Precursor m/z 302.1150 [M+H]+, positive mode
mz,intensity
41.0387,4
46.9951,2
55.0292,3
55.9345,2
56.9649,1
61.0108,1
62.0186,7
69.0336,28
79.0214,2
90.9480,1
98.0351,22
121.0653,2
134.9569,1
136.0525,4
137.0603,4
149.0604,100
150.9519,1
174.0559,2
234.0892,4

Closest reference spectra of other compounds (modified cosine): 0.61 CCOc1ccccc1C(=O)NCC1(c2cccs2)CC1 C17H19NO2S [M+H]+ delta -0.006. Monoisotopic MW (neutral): 301.1063. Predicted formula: C15H15N3O4. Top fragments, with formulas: 234.0892 C11H12N3O3+; 149.0604 C9H9O2+; 137.0603 C8H9O2+; 136.0525 C8H8O2+; 98.0351 C3H4N3O+; 69.0336 C4H5O+; 55.0292 C2H3N2+; 41.0387 C3H5+. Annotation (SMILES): O=C(Nc1nnc(Cc2ccc3c(c2)OCCO3)o1)C1CC1. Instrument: Orbitrap ID-X. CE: NCE 60.
